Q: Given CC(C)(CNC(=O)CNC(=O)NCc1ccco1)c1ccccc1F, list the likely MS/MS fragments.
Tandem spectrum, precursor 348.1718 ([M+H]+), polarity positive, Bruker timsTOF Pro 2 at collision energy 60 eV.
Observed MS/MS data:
m_z = [109.0452, 81.0336, 123.0601, 83.0292, 103.0543]
I = [100, 19, 5, 3, 2]
annotation = ["C7H6F+", "C5H5O+", "C8H8F+", "", "C8H7+"]
Collision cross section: 184.2
